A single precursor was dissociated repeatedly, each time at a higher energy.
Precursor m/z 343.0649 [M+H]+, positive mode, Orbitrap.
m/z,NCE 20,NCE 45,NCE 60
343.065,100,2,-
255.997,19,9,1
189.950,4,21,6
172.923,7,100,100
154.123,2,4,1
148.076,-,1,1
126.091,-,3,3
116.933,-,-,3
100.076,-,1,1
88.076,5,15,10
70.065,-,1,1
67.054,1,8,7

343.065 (C14H20BrN2O3+) dominates at low energy and 172.923 (C5H2BrO2+) at high energy.
fragments	255.997 C10H11BrNO2+; 189.950 C5H5BrNO2+; 172.923 C5H2BrO2+; 88.076 C4H10NO+
formula	C14H19BrN2O3
smiles	C1CN(C2(CNC(=O)c3ccc(Br)o3)CCC2)CCO1
